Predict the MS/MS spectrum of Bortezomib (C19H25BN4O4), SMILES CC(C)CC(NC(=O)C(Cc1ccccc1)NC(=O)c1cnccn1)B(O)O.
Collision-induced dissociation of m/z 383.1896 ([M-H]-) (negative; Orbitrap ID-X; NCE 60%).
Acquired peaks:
- 41.9981   20 = CNO-
- 42.9992   100 = BO2-
- 113.0774   8 = C5H10BO2-
- 116.0500   87 = C8H6N-
- 122.0363   4 = C5H4N3O-
- 146.0613   3 = C9H8NO-
- 149.0394   10
- 162.0306   5 = C7H4N3O2-
- 167.0990   30 = C7H12BN2O2-
- 223.0741   4
- 224.0816   3
